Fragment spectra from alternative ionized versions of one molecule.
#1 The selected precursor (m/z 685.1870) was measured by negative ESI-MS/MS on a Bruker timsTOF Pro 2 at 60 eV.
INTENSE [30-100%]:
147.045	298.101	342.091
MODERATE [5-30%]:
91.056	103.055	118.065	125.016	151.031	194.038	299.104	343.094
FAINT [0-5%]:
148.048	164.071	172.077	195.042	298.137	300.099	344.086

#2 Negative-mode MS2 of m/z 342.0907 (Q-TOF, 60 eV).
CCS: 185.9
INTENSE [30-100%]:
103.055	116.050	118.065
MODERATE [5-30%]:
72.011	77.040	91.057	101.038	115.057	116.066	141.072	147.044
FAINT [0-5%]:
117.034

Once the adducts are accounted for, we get 343.0971 from 685.1870 as [2M-H]-; 343.0980 from 342.0907 as [M-H]-.
{"formula": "C19H18ClNO3", "fragments": "from the [2M-H]- precursor, 342.091 C19H17ClNO3-, 298.101 C18H17ClNO-, 194.038 C10H9ClNO-, 147.045 C9H7O2-, 91.056 C7H7-", "smiles": "c1cccc(Cl)c1C1CC1C(=O)NC(Cc1ccccc1)C(=O)O"}
